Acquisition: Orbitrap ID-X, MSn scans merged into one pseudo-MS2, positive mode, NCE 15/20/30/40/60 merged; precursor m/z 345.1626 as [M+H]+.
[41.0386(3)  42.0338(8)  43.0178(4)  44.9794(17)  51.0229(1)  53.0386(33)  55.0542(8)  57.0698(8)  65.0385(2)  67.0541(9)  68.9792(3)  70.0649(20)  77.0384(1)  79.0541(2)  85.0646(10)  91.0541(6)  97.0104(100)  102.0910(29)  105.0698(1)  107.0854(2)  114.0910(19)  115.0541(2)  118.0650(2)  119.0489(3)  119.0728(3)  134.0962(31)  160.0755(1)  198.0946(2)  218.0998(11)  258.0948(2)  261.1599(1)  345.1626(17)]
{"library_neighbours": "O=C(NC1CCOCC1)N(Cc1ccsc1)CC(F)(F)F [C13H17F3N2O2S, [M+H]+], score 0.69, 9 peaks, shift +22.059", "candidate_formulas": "C19H24N2O2S (-1.5 ppm), C17H18F2N6 (-2.3 ppm), C12H27ClFN4O2P (+2.6 ppm); 32 CHNOPSFCl formulas within 5 ppm", "formula": "C19H24N2O2S", "fragments": "102.0910 C5H12NO+, 97.0104 C5H5S+, 53.0386 C4H5+", "smiles": "Cc1ccc(NC(=O)N(Cc2cccs2)C2CCOCC2)cc1C"}
